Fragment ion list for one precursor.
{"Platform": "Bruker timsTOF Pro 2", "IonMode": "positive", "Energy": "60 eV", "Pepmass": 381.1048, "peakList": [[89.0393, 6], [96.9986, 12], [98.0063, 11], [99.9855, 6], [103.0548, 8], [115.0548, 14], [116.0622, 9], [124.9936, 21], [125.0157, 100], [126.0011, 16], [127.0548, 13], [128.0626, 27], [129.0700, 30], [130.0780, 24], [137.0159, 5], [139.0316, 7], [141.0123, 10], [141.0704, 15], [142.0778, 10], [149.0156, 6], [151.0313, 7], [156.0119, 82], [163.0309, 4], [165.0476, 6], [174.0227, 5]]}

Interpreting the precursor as [M+H]+ gives M = 381.1048 - 1.0073, i.e. 380.0975 Da.
Entry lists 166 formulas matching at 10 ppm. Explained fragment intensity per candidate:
C12H16F3N6O3P +0.4 ppm, 83%
C15H22ClFN2O4S +0.6 ppm, 83%
C18H21ClN2O3S +3.6 ppm, 85%
Assigned: C18H21ClN2O3S; ppm error +3.6; rings + double bonds 9.
Product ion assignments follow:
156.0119 C6H6NO2S+, loss of C12H16ClNO
141.0704 C11H9+, loss of C7H13ClN2O3S
130.0780 C10H10+, loss of C8H12ClN2O3S
129.0700 C10H9+, loss of C8H13ClN2O3S
128.0626 C10H8+, loss of C8H14ClN2O3S
127.0548 C10H7+, loss of C8H15ClN2O3S
126.0011 C5H4NOS+, loss of C13H18ClNO2
125.0157 C7H6Cl+, loss of C11H16N2O3S; chlorobenzyl
115.0548 C9H7+, loss of C9H15ClN2O3S
The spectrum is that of N-{[4-(3-chlorophenyl)oxan-4-yl]methyl}-2-(methoxymethyl)-1,3-thiazole-4-carboxamide, C18H21ClN2O3S, SMILES COCc1nc(C(=O)NCC2(c3cccc(Cl)c3)CCOCC2)cs1.
